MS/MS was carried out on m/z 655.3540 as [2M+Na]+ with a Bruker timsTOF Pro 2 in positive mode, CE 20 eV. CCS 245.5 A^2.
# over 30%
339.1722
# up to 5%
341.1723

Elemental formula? C15H28N2O3S
